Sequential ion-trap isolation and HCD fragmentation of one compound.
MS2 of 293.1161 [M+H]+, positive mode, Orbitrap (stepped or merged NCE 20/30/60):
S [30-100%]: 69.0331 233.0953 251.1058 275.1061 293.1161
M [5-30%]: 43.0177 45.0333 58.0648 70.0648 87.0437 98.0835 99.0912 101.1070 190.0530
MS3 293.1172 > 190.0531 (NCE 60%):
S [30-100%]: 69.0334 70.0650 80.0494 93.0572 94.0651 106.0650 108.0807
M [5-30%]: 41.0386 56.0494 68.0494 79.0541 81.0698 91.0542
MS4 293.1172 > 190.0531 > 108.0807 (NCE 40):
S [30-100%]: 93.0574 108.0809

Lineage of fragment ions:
C11H21N2O5S+ -(C4H9NO2)-> C7H12NO3S+ -(H2O3S)-> C7H10N+
Q: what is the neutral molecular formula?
C11H20N2O5S
In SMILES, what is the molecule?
CC(=O)N1CCCN(S(=O)(=O)CCCC(=O)O)CC1
